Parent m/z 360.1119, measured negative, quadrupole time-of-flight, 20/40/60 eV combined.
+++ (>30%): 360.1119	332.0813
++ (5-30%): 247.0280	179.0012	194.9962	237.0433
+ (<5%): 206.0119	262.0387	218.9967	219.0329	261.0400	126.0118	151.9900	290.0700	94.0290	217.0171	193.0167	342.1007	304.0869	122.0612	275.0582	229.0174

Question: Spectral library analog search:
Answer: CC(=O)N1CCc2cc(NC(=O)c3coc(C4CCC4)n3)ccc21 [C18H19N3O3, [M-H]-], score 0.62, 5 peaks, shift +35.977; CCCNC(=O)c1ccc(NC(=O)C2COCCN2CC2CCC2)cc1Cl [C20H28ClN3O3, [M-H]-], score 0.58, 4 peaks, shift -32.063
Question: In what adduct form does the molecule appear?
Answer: [M-H]-
Question: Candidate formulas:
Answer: C16H22ClF2N3S (+0.2 ppm), C18H20ClN3O3 (-0.4 ppm), C15H23NO7S (-1.0 ppm), C16H16FN5O4 (+1.5 ppm), C15H24ClN3O3S (-9.7 ppm); 87 CHNOPSFCl formulas within 10 ppm
Question: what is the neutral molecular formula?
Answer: C18H20ClN3O3
Question: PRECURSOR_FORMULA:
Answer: C18H19ClN3O3-
Question: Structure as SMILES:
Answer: CC(C)NC(=O)c1ccc(Cl)cc1NC(=O)c1coc(C2CCC2)n1
